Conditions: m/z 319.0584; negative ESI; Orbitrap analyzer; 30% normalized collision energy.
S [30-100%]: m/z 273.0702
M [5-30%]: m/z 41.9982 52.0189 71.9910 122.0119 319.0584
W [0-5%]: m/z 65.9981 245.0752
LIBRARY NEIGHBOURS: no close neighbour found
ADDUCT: [M-H]-
NEUTRAL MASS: 320.0653
FORMULA: C15H16N2O2S2
FRAGMENTS: 273.0702 C14H13N2O2S-; 122.0119 C5H2N2O2-; 52.0189 C3H2N-; 41.9982 CNO-
RDBE: 9
SMILES: O=C(Nc1onc2c1CSC2)C1(c2cccs2)CCCC1
